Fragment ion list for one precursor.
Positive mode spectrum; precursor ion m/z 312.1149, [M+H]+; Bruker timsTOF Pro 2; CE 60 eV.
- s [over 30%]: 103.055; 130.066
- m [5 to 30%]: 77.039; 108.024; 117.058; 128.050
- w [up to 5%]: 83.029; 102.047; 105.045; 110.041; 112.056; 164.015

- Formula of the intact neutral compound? C17H14FN3O2
- Putative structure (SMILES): NC(=O)c1cc(NC(=O)Cc2c[nH]c3ccccc23)ccc1F
